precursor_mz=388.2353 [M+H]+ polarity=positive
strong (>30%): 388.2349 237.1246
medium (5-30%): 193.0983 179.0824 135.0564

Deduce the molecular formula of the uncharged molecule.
C20H29N5O3
What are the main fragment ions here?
237.1246 C12H17N2O3+; 193.0983 C10H13N2O2+; 135.0564 C7H7N2O+
Structure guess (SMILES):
c1(C(=O)N2CCC(c3cn[nH]c3)CC2)nn(CCOC)c2c1CC(C)OC2C
Which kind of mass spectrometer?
Bruker timsTOF Pro 2
Energy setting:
stepped 20/40/60 eV
CCS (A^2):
200.8
